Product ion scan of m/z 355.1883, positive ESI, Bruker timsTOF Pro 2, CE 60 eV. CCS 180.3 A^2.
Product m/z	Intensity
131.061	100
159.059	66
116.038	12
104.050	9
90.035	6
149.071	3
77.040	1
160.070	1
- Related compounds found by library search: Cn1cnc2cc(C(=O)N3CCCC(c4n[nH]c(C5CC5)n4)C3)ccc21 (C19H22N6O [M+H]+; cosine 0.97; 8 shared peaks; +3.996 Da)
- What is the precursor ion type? [M+H]+
- Elemental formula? C18H22N6O2
- Major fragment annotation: 131.061 C8H7N2+, 116.038 C7H4N2+, 90.035 C6H4N+
- Candidate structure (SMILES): CCn1c(C2CCN(C(=O)c3ccc4c(c3)ncn4C)CC2)n[nH]c1=O
- Common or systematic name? 4-ethyl-3-[1-(1-methyl-1H-1,3-benzodiazole-5-carbonyl)piperidin-4-yl]-4,5-dihydro-1H-1,2,4-triazol-5-one
